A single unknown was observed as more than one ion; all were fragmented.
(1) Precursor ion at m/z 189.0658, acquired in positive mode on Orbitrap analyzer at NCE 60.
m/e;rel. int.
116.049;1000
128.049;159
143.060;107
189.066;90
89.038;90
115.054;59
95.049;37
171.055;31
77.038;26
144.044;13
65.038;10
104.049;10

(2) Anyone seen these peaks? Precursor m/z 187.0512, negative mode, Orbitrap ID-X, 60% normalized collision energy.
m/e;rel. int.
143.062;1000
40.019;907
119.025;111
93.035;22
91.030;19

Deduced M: 188.0585 from 189.0658 as [M+H]+; 188.0585 from 187.0512 as [M-H]-.
Assigned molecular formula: C10H8N2O2
Can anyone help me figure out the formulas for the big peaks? from the [M-H]- precursor, 143.062 C9H7N2-
Resolved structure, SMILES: O=C(O)c1cnc(-c2ccccc2)[nH]1
